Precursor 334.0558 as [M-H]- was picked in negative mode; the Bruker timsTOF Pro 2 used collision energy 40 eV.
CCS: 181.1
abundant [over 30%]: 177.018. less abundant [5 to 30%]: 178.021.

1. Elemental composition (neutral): C16H14FNO4S
2. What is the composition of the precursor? C16H13FNO4S-
3. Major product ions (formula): 177.018 C10H6FS-
4. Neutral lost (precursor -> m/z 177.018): C6H7NO4
5. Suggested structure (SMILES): O=C(O)C1CN(C(=O)c2ccc(-c3ccc(F)cc3)s2)CCO1
